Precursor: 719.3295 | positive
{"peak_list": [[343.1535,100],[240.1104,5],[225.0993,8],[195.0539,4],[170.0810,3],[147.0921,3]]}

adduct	[2M+Na]+
neutral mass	348.1699
formula	C19H20N6O
precursor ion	C38H40N12NaO2+
groups	amide; aniline nitrogen; benzene ring
smiles	c12ccccc1N(C)CCN2C(=O)C(C)n1nnc(-c2ccccc2)n1
instrument	Bruker timsTOF Pro 2
collision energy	60 eV
ccs	261.2
